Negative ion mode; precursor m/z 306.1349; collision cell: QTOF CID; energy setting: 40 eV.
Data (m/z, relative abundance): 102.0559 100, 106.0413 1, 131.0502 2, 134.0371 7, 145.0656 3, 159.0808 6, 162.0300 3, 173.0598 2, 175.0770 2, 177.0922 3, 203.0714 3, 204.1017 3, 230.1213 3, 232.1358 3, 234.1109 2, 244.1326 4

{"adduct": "[M-H]-", "neutral_mass": "307.1420", "formula": "C16H21NO5", "rdbe": "7", "smiles": "CCN(CC(=O)O)C(=O)CCc1ccc2c(c1)OCCCO2"}
